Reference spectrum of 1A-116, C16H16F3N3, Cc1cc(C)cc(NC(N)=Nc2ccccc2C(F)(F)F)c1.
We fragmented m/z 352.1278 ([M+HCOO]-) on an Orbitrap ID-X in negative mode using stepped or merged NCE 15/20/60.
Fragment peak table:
m/e|Abund
306.1213|100
145.0770|60
185.0329|23
44.9979|21
160.0378|10
165.0265|2
